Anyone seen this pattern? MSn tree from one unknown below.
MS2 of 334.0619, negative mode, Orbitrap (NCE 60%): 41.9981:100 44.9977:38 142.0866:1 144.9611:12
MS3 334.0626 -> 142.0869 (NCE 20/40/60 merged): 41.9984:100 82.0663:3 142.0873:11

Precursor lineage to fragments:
C14H18Cl2NO4- -(C7H6Cl2O2)-> C7H12NO2-
{"adduct": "[M+HCOO]-", "formula": "C13H17Cl2NO2", "smiles": "CC(C)CC(CO)NC(=O)c1cc(Cl)cc(Cl)c1"}
